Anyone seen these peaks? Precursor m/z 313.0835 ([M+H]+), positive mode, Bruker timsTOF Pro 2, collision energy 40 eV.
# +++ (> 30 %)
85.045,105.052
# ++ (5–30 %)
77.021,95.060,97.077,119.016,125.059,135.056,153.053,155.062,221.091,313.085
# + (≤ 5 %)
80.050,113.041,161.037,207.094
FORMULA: C11H15F3N2O3S
GROUPS: trifluoromethyl
SMILES: CC(C)(Cc1nc(C2CCS(=O)(=O)C2)no1)C(F)(F)F
NAME: 3-[5-(3,3,3-trifluoro-2,2-dimethylpropyl)-1,2,4-oxadiazol-3-yl]-1lambda6-thiolane-1,1-dione
